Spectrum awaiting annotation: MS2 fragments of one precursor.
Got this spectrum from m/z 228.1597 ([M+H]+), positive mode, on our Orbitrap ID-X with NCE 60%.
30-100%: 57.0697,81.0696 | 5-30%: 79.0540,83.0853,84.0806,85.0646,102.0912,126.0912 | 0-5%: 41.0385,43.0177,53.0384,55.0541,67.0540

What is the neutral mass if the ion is [M+H]+? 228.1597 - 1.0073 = 227.1524 Da.
Only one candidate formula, C12H21NO3, falls inside +/-5 ppm (+1.2 ppm; RDBE 3).
Assigned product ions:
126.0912 C7H12NO+, loss of C5H10O2
102.0912 C5H12NO+, loss of C7H10O2
81.0696 C6H9+, loss of C6H13NO3
79.0540 C6H7+, loss of C6H15NO3
57.0697 C4H9+, loss of C8H13NO3; butyl cation
Fragment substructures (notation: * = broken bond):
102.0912 *NC(=O)C(C)(C)C
81.0696 *C1CCC(*)CC1
79.0540 *C1CCC(*)CC1
57.0697 *C(C)(C)C
The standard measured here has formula C12H21NO3 and structure CC(C)(C)C(=O)NC1CCC(C(=O)O)CC1.
